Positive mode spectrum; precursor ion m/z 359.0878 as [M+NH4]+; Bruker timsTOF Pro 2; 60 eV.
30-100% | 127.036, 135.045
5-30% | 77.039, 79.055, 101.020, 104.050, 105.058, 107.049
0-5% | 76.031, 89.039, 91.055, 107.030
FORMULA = C15H13F2NO4S
SMILES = O=C(O)c1cccc(CNS(=O)(=O)Cc2c(F)cccc2F)c1
